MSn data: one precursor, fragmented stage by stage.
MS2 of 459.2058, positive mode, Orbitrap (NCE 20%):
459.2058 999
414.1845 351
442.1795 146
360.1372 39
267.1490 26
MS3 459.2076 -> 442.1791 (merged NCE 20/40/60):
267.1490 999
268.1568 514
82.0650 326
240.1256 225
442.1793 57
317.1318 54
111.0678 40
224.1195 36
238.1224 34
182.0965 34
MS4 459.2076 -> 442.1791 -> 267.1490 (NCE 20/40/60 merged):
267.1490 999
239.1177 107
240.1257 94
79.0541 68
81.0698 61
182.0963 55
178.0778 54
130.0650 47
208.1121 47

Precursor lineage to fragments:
C23H31N4O4S+ -(H3N)-> C23H28N3O4S+ -(C6H9NO3S)-> C17H19N2O+
ADDUCT: [M+H]+
FORMULA: C23H30N4O4S
SMILES: CCc1ccc(-c2nn(C)c(=O)c3c2CCCC3)cc1S(=O)(=O)N1CCC(C(N)=O)CC1
NAME: 1-{[2-ethyl-5-(3-methyl-4-oxo-3,4,5,6,7,8-hexahydrophthalazin-1-yl)phenyl]sulfonyl}piperidine-4-carboxamide
